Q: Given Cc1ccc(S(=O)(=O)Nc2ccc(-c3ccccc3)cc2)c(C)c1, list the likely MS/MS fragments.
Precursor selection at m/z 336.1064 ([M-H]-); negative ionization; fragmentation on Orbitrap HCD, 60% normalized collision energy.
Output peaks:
Masse 63.962, Int. 6.8 (O2S-)
Masse 121.065, Int. 11.9
Masse 123.027, Int. 5.7 (C7H7S-)
Masse 139.022, Int. 4.6 (C7H7OS-)
Masse 151.021, Int. 51.6 (C8H7OS-)
Masse 166.065, Int. 21.5 (C12H8N-)
Masse 167.073, Int. 100.0 (C12H9N-)
Masse 168.024, Int. 4.8 (C8H8O2S-)
Masse 168.081, Int. 66.0 (C12H10N-)
Masse 270.128, Int. 6.6
Masse 272.143, Int. 28.7
Masse 336.105, Int. 20.6 (C20H18NO2S-)
